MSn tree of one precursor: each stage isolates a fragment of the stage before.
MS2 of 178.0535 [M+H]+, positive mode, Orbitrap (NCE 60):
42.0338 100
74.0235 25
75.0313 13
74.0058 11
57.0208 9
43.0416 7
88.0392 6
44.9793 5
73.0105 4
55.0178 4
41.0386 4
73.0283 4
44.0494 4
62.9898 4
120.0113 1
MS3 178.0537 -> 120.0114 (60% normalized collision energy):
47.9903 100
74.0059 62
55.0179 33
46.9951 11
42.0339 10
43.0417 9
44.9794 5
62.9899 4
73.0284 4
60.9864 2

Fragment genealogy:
C6H12NO3S+ -(C3H6O)-> C3H6NO2S+
Question: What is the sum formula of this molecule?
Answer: C6H11NO3S
Question: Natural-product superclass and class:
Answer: Amino acids and Peptides > Small peptides
Question: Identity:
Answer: Alliin
Question: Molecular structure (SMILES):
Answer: C=CC[S+]([O-])CC(N)C(=O)O
